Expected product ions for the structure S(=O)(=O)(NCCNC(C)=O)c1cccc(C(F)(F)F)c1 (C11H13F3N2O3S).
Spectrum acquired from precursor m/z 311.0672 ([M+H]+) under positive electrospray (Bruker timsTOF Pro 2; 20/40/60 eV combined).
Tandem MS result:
mz,intensity,formula
86.061,8,C4H8NO+
145.027,50,C7H4F3+
163.038,3,
173.032,9,
208.988,12,C7H4F3O2S+
252.031,25,C9H9F3NO2S+
269.057,100,C9H12F3N2O2S+
311.069,4,C11H14F3N2O3S+
